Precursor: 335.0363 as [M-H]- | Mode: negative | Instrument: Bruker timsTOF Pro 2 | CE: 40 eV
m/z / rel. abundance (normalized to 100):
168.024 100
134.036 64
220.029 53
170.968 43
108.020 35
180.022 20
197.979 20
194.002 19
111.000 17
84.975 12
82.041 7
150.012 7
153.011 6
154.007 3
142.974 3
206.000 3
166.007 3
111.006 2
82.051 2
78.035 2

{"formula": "C14H13ClN4O2S", "precursor_ion": "C14H12ClN4O2S-", "fragments": "197.979 C8H5ClNOS-; 194.002 C9H5ClNO2-; 180.022 C9H7ClNO-; 168.024 C6H6N3OS-; 134.036 C6H4N3O-; 111.000 C6H4Cl-; 108.020 C4H2N3O-; 84.975 C3HOS-", "smiles": "O=C(Nc1cn[nH]c1)C1CSCN1C(=O)c1ccc(Cl)cc1"}
